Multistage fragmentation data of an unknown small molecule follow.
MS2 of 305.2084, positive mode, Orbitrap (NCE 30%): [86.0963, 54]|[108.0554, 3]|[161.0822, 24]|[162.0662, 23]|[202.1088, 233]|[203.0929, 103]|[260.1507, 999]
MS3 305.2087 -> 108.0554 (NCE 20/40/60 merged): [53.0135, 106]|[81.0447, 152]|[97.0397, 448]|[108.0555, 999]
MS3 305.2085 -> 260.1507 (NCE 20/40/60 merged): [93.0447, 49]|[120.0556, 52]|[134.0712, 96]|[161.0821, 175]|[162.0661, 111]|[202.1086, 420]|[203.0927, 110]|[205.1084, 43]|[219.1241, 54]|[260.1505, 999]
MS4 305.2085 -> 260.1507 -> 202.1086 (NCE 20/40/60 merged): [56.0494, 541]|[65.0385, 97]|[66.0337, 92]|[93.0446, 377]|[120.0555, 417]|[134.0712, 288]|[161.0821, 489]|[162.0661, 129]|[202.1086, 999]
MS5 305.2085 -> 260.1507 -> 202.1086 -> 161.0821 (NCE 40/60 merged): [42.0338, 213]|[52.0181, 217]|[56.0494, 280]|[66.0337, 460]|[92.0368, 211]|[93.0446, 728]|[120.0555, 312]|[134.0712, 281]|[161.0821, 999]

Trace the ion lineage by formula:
C15H25N6O+ -(C10H19N3O)-> C5H6N3+
C15H25N6O+ -(C2H7N)-> C13H18N5O+ -(C3H6O)-> C10H12N5+ -(C2H3N)-> C8H9N4+
Question: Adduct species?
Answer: [M+H]+
Question: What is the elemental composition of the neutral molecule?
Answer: C15H24N6O
Question: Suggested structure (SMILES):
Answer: Cc1nn(C)c(-n2ccnc2C)c1C(=O)NC(C)CN(C)C
